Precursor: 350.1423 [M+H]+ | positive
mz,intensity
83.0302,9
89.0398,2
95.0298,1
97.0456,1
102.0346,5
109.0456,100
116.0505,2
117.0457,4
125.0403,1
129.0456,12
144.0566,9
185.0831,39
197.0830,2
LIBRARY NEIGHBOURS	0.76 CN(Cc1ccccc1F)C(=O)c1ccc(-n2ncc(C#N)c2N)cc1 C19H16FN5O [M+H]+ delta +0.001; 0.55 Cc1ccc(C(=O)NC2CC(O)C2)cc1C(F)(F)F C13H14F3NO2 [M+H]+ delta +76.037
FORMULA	C19H16FN5O
FRAGMENTS	109.0456 C7H6F+
DIAGNOSTIC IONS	109.0456 = fluorobenzyl
SMILES	Cc1nnc(-c2cccc(C#N)c2)n1CC(=O)NCc1ccccc1F
INSTRUMENT	Bruker timsTOF Pro 2
COLLISION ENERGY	60 eV
CCS	193.2
